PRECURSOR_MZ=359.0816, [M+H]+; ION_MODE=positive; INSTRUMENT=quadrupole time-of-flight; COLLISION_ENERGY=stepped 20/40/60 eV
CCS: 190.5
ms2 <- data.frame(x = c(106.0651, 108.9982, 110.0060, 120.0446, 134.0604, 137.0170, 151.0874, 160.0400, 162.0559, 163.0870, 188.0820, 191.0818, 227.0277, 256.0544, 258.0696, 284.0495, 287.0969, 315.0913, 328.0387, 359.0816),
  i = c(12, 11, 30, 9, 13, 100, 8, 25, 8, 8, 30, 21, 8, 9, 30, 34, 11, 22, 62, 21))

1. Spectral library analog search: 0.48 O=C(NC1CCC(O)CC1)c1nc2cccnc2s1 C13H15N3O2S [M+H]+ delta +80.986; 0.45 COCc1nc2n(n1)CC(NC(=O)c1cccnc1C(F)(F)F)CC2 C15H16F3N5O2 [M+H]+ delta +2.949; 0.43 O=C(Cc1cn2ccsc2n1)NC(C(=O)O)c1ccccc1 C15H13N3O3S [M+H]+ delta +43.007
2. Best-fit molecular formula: C16H14N4O4S
3. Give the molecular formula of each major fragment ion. 328.0387 C15H10N3O4S+; 284.0495 C14H10N3O2S+; 137.0170 C6H5N2S+
4. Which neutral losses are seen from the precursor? CH5N (methylamine) to 328.0387
5. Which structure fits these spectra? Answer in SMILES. CNC(=O)c1ccc(NC(=O)Cn2c(-c3cccs3)noc2=O)cc1
